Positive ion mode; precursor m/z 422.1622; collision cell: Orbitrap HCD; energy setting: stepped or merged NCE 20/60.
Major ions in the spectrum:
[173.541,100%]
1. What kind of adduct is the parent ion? [M+Na]+
2. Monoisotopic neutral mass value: 399.1729
3. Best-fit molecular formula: C20H25N5O2S
4. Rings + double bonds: 11
